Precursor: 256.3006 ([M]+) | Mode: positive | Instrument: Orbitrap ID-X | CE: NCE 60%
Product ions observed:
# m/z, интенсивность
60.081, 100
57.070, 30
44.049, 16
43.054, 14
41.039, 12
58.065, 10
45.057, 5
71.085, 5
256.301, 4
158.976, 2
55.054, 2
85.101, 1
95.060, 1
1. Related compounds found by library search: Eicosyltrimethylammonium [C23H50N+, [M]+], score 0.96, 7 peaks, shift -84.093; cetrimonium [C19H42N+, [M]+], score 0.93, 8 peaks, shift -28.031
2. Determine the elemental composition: C17H38N+
3. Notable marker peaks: 60.081 = protonated trimethylamine; 58.065 = dimethyliminium; 57.070 = butyl cation
4. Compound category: Quaternary ammonium salts
5. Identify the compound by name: Trimethyltetradecylammonium
6. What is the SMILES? CCCCCCCCCCCCCC[N+](C)(C)C
